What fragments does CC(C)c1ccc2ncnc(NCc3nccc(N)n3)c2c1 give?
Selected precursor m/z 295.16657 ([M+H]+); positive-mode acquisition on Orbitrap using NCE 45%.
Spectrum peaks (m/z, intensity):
# mz|Height|Ion
81.04475|103|C4H5N2+
96.05564|403|C4H6N3+
123.06659|999|C5H7N4+
173.10755|973|C11H13N2+
200.11840|420|C12H14N3+
236.09339|97|C13H10N5+
262.10900|112|C15H12N5+
263.11671|113|C15H13N5+
278.14050|347|C16H16N5+
279.13583|181|C15H15N6+
280.14354|101|C15H16N6+
295.16707|532|C16H19N6+
